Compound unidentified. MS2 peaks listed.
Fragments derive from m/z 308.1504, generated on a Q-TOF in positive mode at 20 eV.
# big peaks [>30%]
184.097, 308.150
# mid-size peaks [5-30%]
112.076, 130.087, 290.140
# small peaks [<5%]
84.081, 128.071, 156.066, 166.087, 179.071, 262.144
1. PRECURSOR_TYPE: [M+H]+
2. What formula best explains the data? C16H21NO5
3. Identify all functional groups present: carboxylic acid, amide, methoxy, benzene ring, piperidine
4. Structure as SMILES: COc1ccccc1OCCC(=O)N1CCCC(C(=O)O)C1
